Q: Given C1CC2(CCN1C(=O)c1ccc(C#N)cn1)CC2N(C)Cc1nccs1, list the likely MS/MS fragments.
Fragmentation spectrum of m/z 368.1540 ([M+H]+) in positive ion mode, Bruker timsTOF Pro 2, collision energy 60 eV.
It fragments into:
220.088|0.03;136.112|0.06;131.024|0.13;121.089|0.04;121.040|0.07;120.081|0.04;110.097|0.05;108.081|0.15;107.073|0.06;106.066|0.08;103.030|1.00;98.007|0.23;94.066|0.08;93.071|0.05;91.055|0.25;86.006|0.04;82.066|0.04;79.055|0.04;77.039|0.14;76.019|0.06
